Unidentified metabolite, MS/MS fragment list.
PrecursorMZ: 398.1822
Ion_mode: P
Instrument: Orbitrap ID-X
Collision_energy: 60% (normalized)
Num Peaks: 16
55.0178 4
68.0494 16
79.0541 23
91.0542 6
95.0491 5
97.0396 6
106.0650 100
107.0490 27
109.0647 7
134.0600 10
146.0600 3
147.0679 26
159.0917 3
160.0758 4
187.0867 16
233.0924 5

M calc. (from [M+H]+): 398.1822 - 1.0073 = 397.1749 Da
For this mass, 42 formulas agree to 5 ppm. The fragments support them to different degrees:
C20H23N5O4 -0.2 ppm, 100%
C15H24ClN9O2 +2.0 ppm, 100%
C14H24N9O3P +2.4 ppm, 100%
Fragment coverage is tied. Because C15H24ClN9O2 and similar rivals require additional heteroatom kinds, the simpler C20H23N5O4 is chosen (-0.2 ppm; RDBE 12).
Sub-formulas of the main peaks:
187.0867 C11H11N2O+, loss of C9H13N3O3
147.0679 C9H9NO+, loss of C11H15N4O3
134.0600 C8H8NO+, loss of C12H16N4O3
106.0650 C7H8N+, loss of C13H16N4O4
97.0396 C4H5N2O+, loss of C16H19N3O3
91.0542 C7H7+, loss of C13H17N5O4
79.0541 C6H7+, loss of C14H17N5O4
68.0494 C4H6N+, loss of C16H18N4O4
55.0178 C3H3O+, loss of C17H21N5O3
Product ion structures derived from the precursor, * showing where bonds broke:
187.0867 *C1=NN(c2cccc(C)c2)C(=O)CC1
147.0679 *CC(=O)N(*)c1cccc(C)c1
134.0600 *C(=O)N(*)c1cccc(C)c1
106.0650 *N(*)c1cccc(C)c1
Formula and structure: C20H23N5O4; CCc1nnc(C2CC(O)CN2C(=O)C2=NN(c3cccc(C)c3)C(=O)CC2)o1
